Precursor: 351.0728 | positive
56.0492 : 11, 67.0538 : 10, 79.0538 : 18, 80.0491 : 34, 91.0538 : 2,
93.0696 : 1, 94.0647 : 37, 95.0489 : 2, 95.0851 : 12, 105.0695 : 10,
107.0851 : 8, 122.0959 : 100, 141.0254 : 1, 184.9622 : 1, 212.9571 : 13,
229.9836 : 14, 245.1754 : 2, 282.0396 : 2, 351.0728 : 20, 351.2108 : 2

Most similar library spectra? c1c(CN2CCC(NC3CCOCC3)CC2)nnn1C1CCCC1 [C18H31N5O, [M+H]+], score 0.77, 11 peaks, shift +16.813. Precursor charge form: [M+H]+. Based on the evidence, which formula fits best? C17H16ClFN2OS. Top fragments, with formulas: 122.0959 C8H12N+; 94.0647 C6H8N+; 79.0538 C6H7+. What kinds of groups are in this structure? amide, benzene ring, thiophene, aryl fluoride, aryl chloride. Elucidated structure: O=C(NN=CC1CC2CCC1C2)c1sc2cc(F)ccc2c1Cl. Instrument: Orbitrap ID-X. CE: merged NCE 20/30/60.
